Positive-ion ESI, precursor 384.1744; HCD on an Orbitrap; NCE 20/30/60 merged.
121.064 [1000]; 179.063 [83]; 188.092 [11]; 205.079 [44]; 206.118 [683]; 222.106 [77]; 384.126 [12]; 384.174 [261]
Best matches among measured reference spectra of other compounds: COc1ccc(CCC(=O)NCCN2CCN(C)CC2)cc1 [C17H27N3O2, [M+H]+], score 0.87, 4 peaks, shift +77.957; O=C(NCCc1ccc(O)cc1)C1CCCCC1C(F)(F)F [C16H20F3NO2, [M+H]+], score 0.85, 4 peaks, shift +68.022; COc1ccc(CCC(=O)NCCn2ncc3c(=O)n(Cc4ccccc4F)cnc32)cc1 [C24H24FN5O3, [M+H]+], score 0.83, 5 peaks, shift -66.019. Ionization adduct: [M+H]+. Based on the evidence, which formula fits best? C21H25N3O2S. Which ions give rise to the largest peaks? 222.106 C11H16N3S+, 206.118 C12H16NO2+, 205.079 C11H13N2S+, 179.063 C9H11N2S+, 121.064 C8H9O+. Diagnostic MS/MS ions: 121.064 = methoxybenzyl. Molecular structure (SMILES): COc1ccc(CCC(=O)NCCn2nc(C)c(-c3cccs3)c2C)cc1.
